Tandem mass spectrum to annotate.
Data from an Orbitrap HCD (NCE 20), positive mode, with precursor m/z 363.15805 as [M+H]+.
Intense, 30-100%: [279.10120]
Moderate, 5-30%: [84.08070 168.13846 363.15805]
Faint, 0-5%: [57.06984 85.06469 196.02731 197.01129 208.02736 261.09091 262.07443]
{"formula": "C18H23ClN4O2", "smiles": "CC(C)CC(=O)N1CCC(NC(=O)c2cc3cc(Cl)ccn3n2)CC1"}
